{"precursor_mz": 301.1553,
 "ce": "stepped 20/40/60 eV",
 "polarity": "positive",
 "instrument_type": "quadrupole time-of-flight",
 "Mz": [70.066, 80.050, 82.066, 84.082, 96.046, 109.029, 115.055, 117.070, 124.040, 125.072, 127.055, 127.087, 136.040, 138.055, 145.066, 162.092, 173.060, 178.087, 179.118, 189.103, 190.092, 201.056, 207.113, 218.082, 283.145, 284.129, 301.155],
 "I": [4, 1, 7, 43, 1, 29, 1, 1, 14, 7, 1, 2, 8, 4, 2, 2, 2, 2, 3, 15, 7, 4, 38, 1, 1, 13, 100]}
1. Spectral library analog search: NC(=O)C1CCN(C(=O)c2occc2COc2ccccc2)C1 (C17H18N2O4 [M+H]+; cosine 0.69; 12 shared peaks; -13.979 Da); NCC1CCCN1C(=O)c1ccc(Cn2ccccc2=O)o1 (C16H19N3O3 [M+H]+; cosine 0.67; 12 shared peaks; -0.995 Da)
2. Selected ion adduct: [M+H]+
3. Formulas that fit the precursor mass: C11H26Cl2N4O (-1.1 ppm), C17H20N2O3 (+2.1 ppm), C16H25ClO3 (-4.0 ppm), C13H24F3O2P (+4.7 ppm), C9H25ClN6OS (-6.3 ppm); 33 CHNOPSFCl formulas within 10 ppm
4. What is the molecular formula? C17H20N2O3
5. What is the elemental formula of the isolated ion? C17H21N2O3+
6. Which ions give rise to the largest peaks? 284.129 C17H18NO3+; 207.113 C11H15N2O2+; 189.103 C11H13N2O+; 136.040 C7H6NO2+; 124.040 C6H6NO2+; 109.029 C6H5O2+; 84.082 C5H10N+; 82.066 C5H8N+
7. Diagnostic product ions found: 70.066 = pyrrolinium (proline/pyrrolidine immonium)
8. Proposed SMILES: c1(OCc2ccoc2C(=O)NCC2CCCN2)ccccc1
9. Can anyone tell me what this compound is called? 3-(phenoxymethyl)-N-[(pyrrolidin-2-yl)methyl]furan-2-carboxamide
